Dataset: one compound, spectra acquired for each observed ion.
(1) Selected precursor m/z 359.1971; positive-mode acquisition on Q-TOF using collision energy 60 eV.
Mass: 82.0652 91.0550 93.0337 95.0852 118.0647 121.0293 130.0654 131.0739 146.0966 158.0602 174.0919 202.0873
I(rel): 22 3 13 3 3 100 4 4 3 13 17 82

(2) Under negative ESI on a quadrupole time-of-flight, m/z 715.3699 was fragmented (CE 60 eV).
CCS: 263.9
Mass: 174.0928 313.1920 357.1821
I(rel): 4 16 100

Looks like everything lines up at 358.1898 from 359.1971 as [M+H]+; 358.1886 from 715.3699 as [2M-H]- neutral.
{"formula": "C20H26N2O4", "fragments": "from the [2M-H]- precursor, 357.1821 C20H25N2O4-, 313.1920 C19H25N2O2-, 174.0928 C11H12NO-", "smiles": "O=C(O)CCC1CCCN(C(=O)c2ccc(N3CCCCC3=O)cc2)C1"}
